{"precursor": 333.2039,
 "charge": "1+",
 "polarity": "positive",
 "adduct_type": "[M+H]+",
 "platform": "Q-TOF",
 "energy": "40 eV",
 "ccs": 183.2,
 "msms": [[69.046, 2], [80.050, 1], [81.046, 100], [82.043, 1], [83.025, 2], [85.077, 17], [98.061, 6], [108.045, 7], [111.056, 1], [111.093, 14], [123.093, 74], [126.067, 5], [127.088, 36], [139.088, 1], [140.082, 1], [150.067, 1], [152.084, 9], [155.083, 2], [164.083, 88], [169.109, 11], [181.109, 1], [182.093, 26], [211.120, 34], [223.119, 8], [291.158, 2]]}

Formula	C16H24N6O2
Smiles	CC(=O)NC1(c2nc(C)no2)CCN(Cc2cncn2C(C)C)C1
